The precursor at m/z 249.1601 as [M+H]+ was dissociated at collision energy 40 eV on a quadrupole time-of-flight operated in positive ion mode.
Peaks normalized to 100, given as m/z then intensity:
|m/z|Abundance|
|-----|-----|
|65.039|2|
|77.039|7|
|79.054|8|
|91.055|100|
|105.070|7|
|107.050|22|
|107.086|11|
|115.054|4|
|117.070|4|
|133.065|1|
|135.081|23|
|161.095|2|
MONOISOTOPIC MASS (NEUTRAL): 248.1525. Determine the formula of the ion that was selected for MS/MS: C14H21N2O2+. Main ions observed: 135.081 C9H11O+; 115.054 C9H7+; 107.086 C8H11+; 107.050 C7H7O+; 105.070 C8H9+; 91.055 C7H7+; 79.054 C6H7+; 77.039 C6H5+. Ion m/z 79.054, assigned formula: C6H7+. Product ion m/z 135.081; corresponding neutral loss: C5H10N2O. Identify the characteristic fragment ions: 91.055 = benzyl/tropylium, 77.039 = phenyl. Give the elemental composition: C14H20N2O2. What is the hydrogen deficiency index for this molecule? 6. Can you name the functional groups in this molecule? urea; benzene ring. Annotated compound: 1-[(2-ethoxyphenyl)methyl]-3-(2-methylprop-2-en-1-yl)urea. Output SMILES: C=C(C)CNC(=O)NCc1ccccc1OCC.
